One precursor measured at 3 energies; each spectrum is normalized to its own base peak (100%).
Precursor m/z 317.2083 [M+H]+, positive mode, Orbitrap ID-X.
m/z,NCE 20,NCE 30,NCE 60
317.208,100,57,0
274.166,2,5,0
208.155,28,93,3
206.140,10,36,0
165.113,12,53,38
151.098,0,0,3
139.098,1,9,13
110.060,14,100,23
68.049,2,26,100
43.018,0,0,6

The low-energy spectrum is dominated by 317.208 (C16H25N6O+), the high-energy spectrum by 68.049 (C4H6N+).
1. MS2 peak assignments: 208.155 C10H18N5+, 206.140 C10H16N5+, 165.113 C8H13N4+, 139.098 C6H11N4+, 110.060 C6H8NO+, 68.049 C4H6N+
2. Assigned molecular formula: C16H24N6O
3. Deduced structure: Cc1noc(C)c1CN1CCN(c2nccc(N(C)C)n2)CC1
